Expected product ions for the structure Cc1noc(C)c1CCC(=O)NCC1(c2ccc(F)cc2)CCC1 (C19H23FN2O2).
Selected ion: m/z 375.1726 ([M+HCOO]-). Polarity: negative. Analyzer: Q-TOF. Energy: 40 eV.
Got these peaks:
major [over 30%]	329.1650 [C19H22FN2O2-] 124.0767 [C7H10NO-]
moderate [5 to 30%]	83.0495 301.1351 149.0763 [C10H10F-] 220.1114 97.0660 [C6H9O-]
minor [up to 5%]	108.0444 [C6H6NO-] 287.1528 106.0644 [C7H8N-] 200.0890 220.1207 [C12H16N2O2-]
CCS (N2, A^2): 189.3
